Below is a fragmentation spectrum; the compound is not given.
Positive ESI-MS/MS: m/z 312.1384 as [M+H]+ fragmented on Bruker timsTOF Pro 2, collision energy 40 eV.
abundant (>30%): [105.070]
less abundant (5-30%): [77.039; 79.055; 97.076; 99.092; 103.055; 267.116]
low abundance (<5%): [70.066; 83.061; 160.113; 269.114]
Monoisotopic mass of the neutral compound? 311.1304. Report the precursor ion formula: C14H22N3O3S+. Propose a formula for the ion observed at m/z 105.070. C8H9+. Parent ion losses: CH3NO (formamide (or NH3 + CO)) to 267.116. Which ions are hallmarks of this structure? 77.039 = phenyl. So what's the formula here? C14H21N3O3S. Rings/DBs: 6. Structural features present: amide, tertiary amine, sulfonamide, benzene ring, piperazine. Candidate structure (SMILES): C(N)(=O)CN1CCN(S(=O)(=O)CCc2ccccc2)CC1.
